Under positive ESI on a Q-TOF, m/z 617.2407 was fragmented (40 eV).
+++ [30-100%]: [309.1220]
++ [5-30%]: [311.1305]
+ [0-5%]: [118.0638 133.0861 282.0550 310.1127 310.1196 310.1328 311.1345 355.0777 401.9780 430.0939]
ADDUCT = [2M+H]+
NEUTRAL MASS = 308.1161
FORMULA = C18H16N2O3
SMILES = CC(=O)Nc1ccc(NC(=O)c2cc3ccccc3o2)cc1C
